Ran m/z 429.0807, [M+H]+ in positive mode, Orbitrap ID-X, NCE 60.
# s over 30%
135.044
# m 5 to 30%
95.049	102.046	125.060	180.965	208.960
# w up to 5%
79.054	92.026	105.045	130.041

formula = C21H21BrN2O3
smiles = COc1ccc(C(=O)N2CCN(C(=O)C=Cc3ccc(Br)cc3)CC2)cc1
